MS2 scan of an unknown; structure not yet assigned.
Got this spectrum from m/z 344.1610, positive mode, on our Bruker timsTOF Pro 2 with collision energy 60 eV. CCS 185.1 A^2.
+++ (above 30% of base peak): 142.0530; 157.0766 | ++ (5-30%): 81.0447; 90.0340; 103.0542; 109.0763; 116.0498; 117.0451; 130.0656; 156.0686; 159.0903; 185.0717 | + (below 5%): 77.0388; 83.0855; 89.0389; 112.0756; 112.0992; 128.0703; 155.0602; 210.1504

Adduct [M+H]+ -> M = 344.1610 - 1.0073 = 343.1537 Da
Candidate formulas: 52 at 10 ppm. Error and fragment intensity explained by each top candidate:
C11H21N9O2S -0.5 ppm, 89%
C18H21N3O4 +1.5 ppm, 96%
C12H22N7O3P +4.5 ppm, 89%
C16H18FN7O -5.7 ppm, 95%
Result: C18H21N3O4 explains the most MS/MS signal at +1.5 ppm, RDBE 10.
Can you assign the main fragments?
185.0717 C11H9N2O+, loss of C7H13NO3
159.0903 C10H11N2+, loss of C8H11NO4
157.0766 C10H9N2+, loss of C8H13NO4
156.0686 C10H8N2+, loss of C8H14NO4
142.0530 C9H6N2+, loss of C9H16NO4
128.0703 C6H10NO2+, loss of C12H12N2O2
For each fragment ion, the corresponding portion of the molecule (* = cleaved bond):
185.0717 *C(=O)c1ccc2nc(C)c(C)nc2c1
159.0903 *c1ccc2nc(C)c(C)nc2c1
157.0766 *c1ccc2nc(C)c(C)nc2c1
156.0686 *c1ccc2nc(C)c(C)nc2c1
On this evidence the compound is 1-(2,3-dimethylquinoxaline-6-carbonyl)-3-(methoxymethyl)pyrrolidine-3-carboxylic acid (C18H21N3O4), SMILES COCC1(C(=O)O)CCN(C(=O)c2ccc3nc(C)c(C)nc3c2)C1.
